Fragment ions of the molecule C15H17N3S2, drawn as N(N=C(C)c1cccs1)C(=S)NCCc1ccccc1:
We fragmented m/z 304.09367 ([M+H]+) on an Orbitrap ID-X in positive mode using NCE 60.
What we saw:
HIGH (> 30 %) | 97.01023 105.06945 110.00547 124.02109 125.02891 126.03670
MID (5–30 %) | 42.03363 57.04444 79.05379 80.04912 85.01020 103.05375 130.06476 135.02583 136.03369 183.00432
LOW (≤ 5 %) | 74.00545 84.00241 114.96667
